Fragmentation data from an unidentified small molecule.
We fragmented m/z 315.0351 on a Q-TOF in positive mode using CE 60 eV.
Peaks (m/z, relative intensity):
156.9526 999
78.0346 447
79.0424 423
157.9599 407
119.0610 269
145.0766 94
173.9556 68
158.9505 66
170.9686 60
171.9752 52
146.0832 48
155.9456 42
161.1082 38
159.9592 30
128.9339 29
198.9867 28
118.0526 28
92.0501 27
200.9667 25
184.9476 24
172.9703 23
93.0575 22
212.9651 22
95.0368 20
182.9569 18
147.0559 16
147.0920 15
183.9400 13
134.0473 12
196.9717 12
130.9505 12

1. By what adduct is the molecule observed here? [M+H]+
2. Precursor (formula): C12H16BrN2O3+
3. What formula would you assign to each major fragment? 157.9599 C5H5BrN+, 156.9526 C5H4BrN+, 146.0832 C6H12NO3+, 79.0424 C5H5N+, 78.0346 C5H4N+
4. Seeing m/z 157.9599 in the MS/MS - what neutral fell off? C7H11NO3
5. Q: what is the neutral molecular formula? C12H15BrN2O3
6. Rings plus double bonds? 6
7. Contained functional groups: carboxylic acid; amide; pyridine; aryl bromide
8. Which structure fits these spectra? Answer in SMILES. CC(C)CC(NC(=O)c1ccncc1Br)C(=O)O
9. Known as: (2S)-2-[(3-bromopyridin-4-yl)formamido]-4-methylpentanoic acid
